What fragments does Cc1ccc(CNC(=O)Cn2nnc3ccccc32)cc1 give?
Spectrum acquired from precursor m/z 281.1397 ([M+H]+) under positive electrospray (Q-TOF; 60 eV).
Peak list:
105.070 100 C8H9+
77.039 38 C6H5+
79.054 29 C6H7+
103.055 22 C8H7+
120.056 4 C6H6N3+
91.055 4 C7H7+
